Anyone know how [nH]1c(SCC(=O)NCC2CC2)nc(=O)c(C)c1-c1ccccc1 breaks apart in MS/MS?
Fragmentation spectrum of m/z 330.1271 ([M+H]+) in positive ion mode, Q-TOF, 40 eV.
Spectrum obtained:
high [over 30%]: 172.076,231.060
mid [5 to 30%]: 91.055,118.066,202.033,259.054
low [up to 5%]: 105.034,144.082
Collision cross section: 180.4
